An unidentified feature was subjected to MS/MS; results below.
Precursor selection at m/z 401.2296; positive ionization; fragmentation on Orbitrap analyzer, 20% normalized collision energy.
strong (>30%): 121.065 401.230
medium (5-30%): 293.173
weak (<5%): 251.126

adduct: [M+H]+
fragments: 293.173 C13H21N6O2+, 121.065 C8H9O+
diagnostic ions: 121.065 = methoxybenzyl
formula: C20H28N6O3
rdbe: 10
smiles: COc1ccc(CNc2nc(N(CCO)CCO)nc3c2ncn3C(C)C)cc1
